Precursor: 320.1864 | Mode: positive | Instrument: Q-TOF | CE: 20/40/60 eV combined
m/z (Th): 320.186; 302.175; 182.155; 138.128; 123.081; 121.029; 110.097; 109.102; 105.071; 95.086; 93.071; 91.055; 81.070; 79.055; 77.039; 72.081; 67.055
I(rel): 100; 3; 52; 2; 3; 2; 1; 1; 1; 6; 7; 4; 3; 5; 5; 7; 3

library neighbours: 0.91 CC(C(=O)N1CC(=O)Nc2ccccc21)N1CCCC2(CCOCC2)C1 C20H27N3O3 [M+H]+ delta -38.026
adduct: [M+H]+
candidate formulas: C11H22F5N5 (-1.3 ppm), C18H25NO4 (+2.4 ppm), C16H27F2NOS (+3.1 ppm), C11H22FN7O3 (+7.2 ppm); 19 CHNOPSFCl formulas within 10 ppm
formula: C18H25NO4
diagnostic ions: 77.039 = phenyl
smiles: O=C(O)c1ccccc1OCCN1CCCC2(CCOCC2)C1
